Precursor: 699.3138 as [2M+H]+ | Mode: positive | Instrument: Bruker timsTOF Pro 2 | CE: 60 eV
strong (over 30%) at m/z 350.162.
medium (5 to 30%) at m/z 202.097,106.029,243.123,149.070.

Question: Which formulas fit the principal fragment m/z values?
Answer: 350.162 C19H20N5O2+; 243.123 C13H15N4O+; 202.097 C11H12N3O+; 149.070 C8H9N2O+; 106.029 C6H4NO+
Question: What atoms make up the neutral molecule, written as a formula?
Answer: C19H19N5O2
Question: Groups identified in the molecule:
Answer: amide; benzene ring; pyridine; morpholine
Question: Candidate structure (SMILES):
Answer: O=C(c1ccncc1)N1CCOCC1c1ncn(Cc2ccccc2)n1
